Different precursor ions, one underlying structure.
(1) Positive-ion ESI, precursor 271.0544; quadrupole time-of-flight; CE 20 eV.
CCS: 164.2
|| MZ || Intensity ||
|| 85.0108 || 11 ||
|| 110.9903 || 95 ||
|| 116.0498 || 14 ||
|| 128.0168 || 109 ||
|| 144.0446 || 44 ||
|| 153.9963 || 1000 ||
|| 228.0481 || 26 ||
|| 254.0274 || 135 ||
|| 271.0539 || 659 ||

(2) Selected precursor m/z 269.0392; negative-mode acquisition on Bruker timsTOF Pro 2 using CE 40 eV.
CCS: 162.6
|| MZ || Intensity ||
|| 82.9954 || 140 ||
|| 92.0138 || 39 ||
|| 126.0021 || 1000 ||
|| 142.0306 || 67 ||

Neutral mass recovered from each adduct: 270.0471 from 271.0544 as [M+H]+; 270.0465 from 269.0392 as [M-H]-.
What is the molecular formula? C14H10N2O2S. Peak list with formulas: from the [M-H]- precursor, 142.0306 C9H4NO-, 126.0021 C5H4NOS-, 82.9954 C4H3S-. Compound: N2-(3-ethynylphenyl)thiophene-2,5-dicarboxamide. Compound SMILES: C#Cc1cccc(NC(=O)c2ccc(C(N)=O)s2)c1.
